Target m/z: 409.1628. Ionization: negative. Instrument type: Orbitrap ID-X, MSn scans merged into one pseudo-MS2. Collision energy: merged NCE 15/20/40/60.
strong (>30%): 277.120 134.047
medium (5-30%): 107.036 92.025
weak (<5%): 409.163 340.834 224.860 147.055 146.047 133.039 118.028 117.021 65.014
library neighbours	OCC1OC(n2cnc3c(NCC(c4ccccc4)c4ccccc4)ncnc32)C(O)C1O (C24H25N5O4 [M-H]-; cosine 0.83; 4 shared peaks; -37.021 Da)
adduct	[M-H]-
formula	C20H22N6O4
fragments	146.047 C6H4N5-, 134.047 C5H4N5-
diagnostic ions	134.047 = deprotonated adenine
rdbe	13
smiles	OCC1OC(n2cnc3c(NCCc4c[nH]c5ccccc45)ncnc32)C(O)C1O
name	A2AR-agonist-1
